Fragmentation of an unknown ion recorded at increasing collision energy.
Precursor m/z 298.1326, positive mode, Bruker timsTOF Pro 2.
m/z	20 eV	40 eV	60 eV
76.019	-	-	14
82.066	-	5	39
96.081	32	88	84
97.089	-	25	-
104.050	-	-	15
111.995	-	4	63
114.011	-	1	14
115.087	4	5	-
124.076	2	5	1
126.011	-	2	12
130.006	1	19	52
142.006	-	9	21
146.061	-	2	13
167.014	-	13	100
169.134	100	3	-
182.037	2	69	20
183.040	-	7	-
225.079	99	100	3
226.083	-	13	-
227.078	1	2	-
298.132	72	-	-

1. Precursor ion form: [M+H]+
2. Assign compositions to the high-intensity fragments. 225.079 C11H14ClN2O+; 182.037 C9H9ClNO+; 169.134 C9H17N2O+; 146.061 C9H8NO+; 142.006 C6H5ClNO+; 130.006 C5H5ClNO+; 126.011 C6H5ClN+; 114.011 C5H5ClN+
3. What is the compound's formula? C14H20ClN3O2
4. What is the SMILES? CN(C)C(=O)CN1CCC(Oc2cncc(Cl)c2)CC1
